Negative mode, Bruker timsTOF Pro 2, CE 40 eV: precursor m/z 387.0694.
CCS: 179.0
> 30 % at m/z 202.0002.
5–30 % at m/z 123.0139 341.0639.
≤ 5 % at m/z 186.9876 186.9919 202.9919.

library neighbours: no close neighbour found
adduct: [M+HCOO]-
formula: C14H18N2O4S2
fragments: 341.0639 C14H17N2O4S2-; 202.0002 C7H8NO2S2-
smiles: CSc1ccc(S(=O)(=O)N2CC3(CC(O)CNC3=O)C2)cc1
